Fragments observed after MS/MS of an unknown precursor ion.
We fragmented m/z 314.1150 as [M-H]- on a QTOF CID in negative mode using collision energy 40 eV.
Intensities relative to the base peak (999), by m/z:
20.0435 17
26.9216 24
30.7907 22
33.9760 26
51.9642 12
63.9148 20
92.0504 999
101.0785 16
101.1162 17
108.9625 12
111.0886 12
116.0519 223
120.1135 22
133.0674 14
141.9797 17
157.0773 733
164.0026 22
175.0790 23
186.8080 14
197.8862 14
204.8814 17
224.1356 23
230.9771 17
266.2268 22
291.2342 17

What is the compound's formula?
C16H17N3O4
Identify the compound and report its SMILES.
c1ccccc1-n1nc(C(=O)N2CCOC(C(=O)O)C2)cc1C
Assigned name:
4-(5-methyl-1-phenyl-1H-pyrazole-3-carbonyl)morpholine-2-carboxylic acid
